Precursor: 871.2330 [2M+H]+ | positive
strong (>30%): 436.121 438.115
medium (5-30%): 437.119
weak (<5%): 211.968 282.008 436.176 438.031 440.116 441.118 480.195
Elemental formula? C21H23Cl2N3O3
What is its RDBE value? 11
Putative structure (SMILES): CCCc1onc(-c2c(Cl)cccc2Cl)c1C(=O)N1CCC2(CC1)CNC(=O)C2
Compound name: 8-[3-(2,6-dichlorophenyl)-5-propyl-1,2-oxazole-4-carbonyl]-2,8-diazaspiro[4.5]decan-3-one
Instrument: Bruker timsTOF Pro 2
Collision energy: 40 eV
CCS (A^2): 276.9
